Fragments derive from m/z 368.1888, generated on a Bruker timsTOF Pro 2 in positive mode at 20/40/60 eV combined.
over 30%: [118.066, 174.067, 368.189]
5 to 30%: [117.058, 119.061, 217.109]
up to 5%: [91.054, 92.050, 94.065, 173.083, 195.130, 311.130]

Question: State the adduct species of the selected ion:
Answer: [M+H]+
Question: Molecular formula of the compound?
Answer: C20H22FN5O
Question: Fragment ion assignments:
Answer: 217.109 C11H13N4O+, 195.130 C11H16FN2+, 174.067 C9H8N3O+, 118.066 C8H8N+
Question: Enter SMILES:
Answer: CC1CN(c2cccc(F)c2)CCN1C(=O)c1cc(-c2ccn(C)c2)[nH]n1
